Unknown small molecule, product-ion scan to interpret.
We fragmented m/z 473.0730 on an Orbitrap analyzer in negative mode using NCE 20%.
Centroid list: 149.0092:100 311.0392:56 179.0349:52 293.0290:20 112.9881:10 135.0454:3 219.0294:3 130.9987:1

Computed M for [M-H]-: 473.0730 + 1.0073 = 474.0803
How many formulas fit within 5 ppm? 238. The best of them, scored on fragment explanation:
C18H15ClN8O6 -0.1 ppm, 100%
C17H15N8O7P +0.3 ppm, 100%
C15H18N6O10S -0.5 ppm, 100%
C23H22O7S2 -0.9 ppm, 100%
C22H18O12 +1.0 ppm, 100%
Fragment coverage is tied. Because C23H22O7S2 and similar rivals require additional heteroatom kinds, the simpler C22H18O12 is chosen (+1.0 ppm; RDBE 14).
Interpreting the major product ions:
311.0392 C13H11O9-, loss of a caffeoyl unit (C9H6O3)
293.0290 C13H9O8-, loss of C9H8O4
179.0349 C9H7O4-, loss of C13H10O8; caffeate
149.0092 C4H5O6-, loss of C18H12O6
135.0454 C8H7O2-, loss of C14H10O10
112.9881 C4HO4-, loss of C18H16O8
Which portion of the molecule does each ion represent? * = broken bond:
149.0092 *OC(C(=O)O)C(O*)C(=O)O
112.9881 *C(C(=O)O)C(*)C(=O)O
Compound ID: Chicoric acid; molecular formula C22H18O12; SMILES O=C(C=Cc1ccc(O)c(O)c1)OC(C(=O)O)C(OC(=O)C=Cc1ccc(O)c(O)c1)C(=O)O
Where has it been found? Echinacea purpurea, Echinacea pallida, Echinacea angustifolia and others
